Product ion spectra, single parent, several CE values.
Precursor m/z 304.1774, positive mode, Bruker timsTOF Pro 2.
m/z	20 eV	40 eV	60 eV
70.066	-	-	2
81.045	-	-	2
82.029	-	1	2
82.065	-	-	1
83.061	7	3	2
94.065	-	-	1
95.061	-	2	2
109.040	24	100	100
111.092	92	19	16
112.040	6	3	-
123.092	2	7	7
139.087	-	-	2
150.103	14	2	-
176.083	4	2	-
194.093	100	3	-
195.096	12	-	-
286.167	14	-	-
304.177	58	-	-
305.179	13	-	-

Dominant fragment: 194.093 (C9H12N3O2+) at low energy, 109.040 (C5H5N2O+) at high energy.
Precursor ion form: [M+H]+. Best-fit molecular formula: C15H21N5O2. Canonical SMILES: Cc1nn(C)c(C)c1C1OCCC1NC(=O)c1ccnn1C.
